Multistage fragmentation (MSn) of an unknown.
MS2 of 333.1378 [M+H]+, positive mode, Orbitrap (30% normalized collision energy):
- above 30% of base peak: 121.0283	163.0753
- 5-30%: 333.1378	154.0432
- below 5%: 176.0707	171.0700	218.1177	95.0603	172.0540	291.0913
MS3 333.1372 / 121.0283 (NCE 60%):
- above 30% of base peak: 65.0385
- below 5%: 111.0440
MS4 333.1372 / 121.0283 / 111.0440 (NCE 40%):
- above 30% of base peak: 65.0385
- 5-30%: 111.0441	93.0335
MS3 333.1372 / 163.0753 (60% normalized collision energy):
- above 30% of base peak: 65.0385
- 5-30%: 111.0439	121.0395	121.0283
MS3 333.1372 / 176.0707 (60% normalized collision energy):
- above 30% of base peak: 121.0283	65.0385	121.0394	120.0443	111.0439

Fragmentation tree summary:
C16H21N4O2S+, minus C9H16N4S gives C7H5O2+
C16H21N4O2S+, minus C6H10N4S gives C10H11O2+
C16H21N4O2S+, minus C6H11N3S gives C10H10NO2+
Predicted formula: C16H20N4O2S. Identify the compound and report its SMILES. Cc1nnc(N2CC(NC(=O)c3ccc(OC(C)C)cc3)C2)s1.
